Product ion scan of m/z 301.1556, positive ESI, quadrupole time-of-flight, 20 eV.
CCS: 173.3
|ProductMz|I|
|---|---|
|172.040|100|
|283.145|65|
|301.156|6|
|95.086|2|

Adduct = [M+H]+
Candidate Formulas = C14H27ClF2S (-2.3 ppm), C17H20N2O3 (+3.1 ppm), C12H20F4N2O2 (+7.4 ppm); 32 CHNOPSFCl formulas within 10 ppm
Formula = C17H20N2O3
Precursor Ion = C17H21N2O3+
Groups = amide; alcohol; benzene ring
Smiles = CC1(O)CCCN(C(=O)c2ccc(-c3cnco3)cc2)CC1
